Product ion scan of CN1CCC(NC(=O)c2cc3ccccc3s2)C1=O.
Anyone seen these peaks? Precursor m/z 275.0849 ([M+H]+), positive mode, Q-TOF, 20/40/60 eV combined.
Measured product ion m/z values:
89.0391	35
98.0607	7	C5H8NO+
133.0115	29	C8H5S+
160.0224	2	C9H6NS+
161.0064	100	C9H5OS+
229.0805	4	C13H13N2S+
257.0746	15	C14H13N2OS+
275.0851	8	C14H15N2O2S+
CCS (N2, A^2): 161.0
